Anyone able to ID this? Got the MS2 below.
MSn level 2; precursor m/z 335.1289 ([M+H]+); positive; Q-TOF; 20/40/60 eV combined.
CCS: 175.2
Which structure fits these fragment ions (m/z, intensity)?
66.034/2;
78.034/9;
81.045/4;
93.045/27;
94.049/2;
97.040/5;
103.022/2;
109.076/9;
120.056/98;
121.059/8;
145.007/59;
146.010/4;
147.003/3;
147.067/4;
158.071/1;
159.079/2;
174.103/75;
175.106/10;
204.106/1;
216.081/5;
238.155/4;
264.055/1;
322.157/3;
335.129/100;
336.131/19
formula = C14H18N6O2S
smiles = c1cccc2nnc(C(NS(=O)(=O)c3cnn(C)c3)C(C)C)n12
